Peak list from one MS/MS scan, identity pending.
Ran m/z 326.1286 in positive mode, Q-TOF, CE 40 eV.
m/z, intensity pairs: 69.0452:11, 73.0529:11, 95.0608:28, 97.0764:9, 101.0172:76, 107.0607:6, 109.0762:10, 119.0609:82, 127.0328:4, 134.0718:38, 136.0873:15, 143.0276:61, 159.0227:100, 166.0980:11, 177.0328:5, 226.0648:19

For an [M+H]+ ion, the uncharged species has mass 326.1286 - 1.0073 = 325.1213 Da.
Neutral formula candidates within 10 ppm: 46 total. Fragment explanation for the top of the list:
C13H19N5O3S +1.4 ppm, 99%
C10H20FN5O4S -2.1 ppm, 72%
C8H20ClN9OS +4.1 ppm, 75%
C11H16FN9S -6.2 ppm, 79%
C11H18F3N5OS +8.9 ppm, 78%
In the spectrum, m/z 226.0648 is attributed to C9H12N3O2S+ from C13H19N5O3S, which C11H16FN9S cannot reproduce.
The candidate C13H19N5O3S wins on explained fragment intensity; error +1.4 ppm, RDBE 7.
Working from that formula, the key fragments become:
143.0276 C5H7N2OS+, loss of C8H13N3O2
134.0718 C7H8N3+, loss of C6H12N2O3S
119.0609 C7H7N2+, loss of C6H13N3O3S
101.0172 C3H5N2S+, loss of C10H15N3O3
95.0608 C5H7N2+, loss of C8H13N3O3S
Top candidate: 4-{[(4R)-2-(1H-imidazol-2-yl)-4-methoxypyrrolidin-1-yl]sulfonyl}-1,2-dimethyl-1H-imidazole, C13H19N5O3S, SMILES COC1CC(c2ncc[nH]2)N(S(=O)(=O)c2cn(C)c(C)n2)C1
